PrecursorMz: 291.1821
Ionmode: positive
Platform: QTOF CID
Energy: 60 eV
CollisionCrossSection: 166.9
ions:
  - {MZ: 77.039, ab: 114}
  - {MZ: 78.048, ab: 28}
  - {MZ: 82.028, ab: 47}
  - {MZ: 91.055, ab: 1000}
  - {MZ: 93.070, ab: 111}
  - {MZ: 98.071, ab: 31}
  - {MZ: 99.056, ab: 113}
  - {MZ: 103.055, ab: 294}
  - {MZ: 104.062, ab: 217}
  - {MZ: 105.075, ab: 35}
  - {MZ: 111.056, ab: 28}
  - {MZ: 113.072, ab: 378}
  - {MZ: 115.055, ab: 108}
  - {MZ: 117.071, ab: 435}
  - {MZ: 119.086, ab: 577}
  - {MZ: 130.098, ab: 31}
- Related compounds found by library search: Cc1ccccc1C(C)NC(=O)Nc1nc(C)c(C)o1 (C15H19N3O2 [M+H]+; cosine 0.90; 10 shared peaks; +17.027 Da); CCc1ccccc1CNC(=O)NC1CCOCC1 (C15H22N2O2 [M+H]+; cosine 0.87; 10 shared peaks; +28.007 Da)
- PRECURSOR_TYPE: [M+H]+
- Candidate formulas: C15H22N4O2 (+1.9 ppm), C12H23FN4O3 (-2.1 ppm), C14H27ClN2O2 (-4.4 ppm); 11 CHNOPSFCl formulas within 10 ppm
- Best-fit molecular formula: C15H22N4O2
- Proposed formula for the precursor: C15H23N4O2+
- What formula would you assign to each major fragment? 119.086 C9H11+; 117.071 C9H9+; 113.072 C5H9N2O+; 103.055 C8H7+; 91.055 C7H7+
- Any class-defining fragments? 91.055 = benzyl/tropylium; 77.039 = phenyl
- What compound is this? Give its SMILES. N(C)C(=O)NC1CN(C(=O)NCCc2cccc(C)c2)C1
- State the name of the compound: 3-[(methylcarbamoyl)amino]-N-[2-(3-methylphenyl)ethyl]azetidine-1-carboxamide
